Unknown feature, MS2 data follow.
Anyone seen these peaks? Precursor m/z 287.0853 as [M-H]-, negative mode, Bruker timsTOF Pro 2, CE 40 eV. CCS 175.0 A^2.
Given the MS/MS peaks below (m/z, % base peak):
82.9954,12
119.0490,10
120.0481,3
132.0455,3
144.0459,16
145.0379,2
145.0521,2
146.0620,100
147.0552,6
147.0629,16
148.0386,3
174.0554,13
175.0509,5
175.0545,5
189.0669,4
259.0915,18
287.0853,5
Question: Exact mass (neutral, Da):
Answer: 288.0932
Question: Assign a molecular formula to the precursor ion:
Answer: C15H15N2O2S-
Question: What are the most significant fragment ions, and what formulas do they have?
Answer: 259.0915 C14H15N2OS-; 174.0554 C10H8NO2-; 146.0620 C9H8NO-; 144.0459 C9H6NO-; 82.9954 C4H3S-
Question: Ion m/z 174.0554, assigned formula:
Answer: C10H8NO2-
Question: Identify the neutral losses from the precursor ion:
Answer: CO (carbon monoxide) to 259.0915
Question: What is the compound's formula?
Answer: C15H16N2O2S
Question: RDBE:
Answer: 9
Question: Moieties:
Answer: lactam, secondary amine, benzene ring, thiophene
Question: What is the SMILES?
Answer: CC(NCc1ccsc1)c1ccc2c(c1)NC(=O)CO2
Question: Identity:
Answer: 6-(1-{[(thiophen-3-yl)methyl]amino}ethyl)-3,4-dihydro-2H-1,4-benzoxazin-3-one
